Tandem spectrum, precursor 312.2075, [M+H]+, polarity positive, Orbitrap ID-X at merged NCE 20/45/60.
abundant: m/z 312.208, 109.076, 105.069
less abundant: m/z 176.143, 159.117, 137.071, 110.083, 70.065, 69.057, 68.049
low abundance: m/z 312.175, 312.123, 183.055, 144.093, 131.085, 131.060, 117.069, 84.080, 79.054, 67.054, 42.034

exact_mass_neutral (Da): 311.1998
Calculated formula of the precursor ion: C19H26N3O+
Assigned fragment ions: 176.143 C12H18N+; 137.071 C7H9N2O+; 109.076 C6H9N2+; 105.069 C8H9+; 70.065 C4H8N+
Note: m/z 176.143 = C12H18N+
If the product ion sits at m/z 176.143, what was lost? C7H8N2O
Class-specific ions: 70.065 = pyrrolinium (proline/pyrrolidine immonium)
What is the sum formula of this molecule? C19H25N3O
Index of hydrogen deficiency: 9
Substructure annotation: amide, benzene ring, pyrrolidine, pyrazole
Identify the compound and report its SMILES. Cc1ccccc1CC1CCCN1C(=O)Cc1c(C)n[nH]c1C
